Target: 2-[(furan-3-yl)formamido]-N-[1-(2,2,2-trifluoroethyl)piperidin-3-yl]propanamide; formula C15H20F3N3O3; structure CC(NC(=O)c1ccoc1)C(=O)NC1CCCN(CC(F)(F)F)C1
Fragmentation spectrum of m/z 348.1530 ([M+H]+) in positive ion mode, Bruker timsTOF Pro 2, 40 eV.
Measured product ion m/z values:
m/z	Height
95.013	1000
166.084	970
138.055	312
CCS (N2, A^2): 174.7
